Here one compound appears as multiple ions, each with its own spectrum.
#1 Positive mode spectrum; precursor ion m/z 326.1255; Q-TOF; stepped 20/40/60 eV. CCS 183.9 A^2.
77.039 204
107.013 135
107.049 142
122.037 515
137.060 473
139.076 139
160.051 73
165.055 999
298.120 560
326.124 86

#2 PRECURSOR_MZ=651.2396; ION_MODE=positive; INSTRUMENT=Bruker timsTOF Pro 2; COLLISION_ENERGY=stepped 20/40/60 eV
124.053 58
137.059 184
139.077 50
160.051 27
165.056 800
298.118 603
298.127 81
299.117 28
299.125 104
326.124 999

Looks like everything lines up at 325.1182 from 326.1255 as [M+H]+, 325.1162 from 651.2396 as [2M+H]+ neutral.
- From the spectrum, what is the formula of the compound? C16H15N5O3
- Which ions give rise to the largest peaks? from the [2M+H]+ precursor, 326.124 C16H16N5O3+; 165.056 C9H9O3+; 139.077 C8H11O2+; 137.059 C8H9O2+
- Which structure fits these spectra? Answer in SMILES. COc1cc(OC)cc(C(=O)Nc2cccc(-c3nnn[nH]3)c2)c1
- What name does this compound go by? 3,5-dimethoxy-N-[3-(1H-1,2,3,4-tetrazol-5-yl)phenyl]benzamide
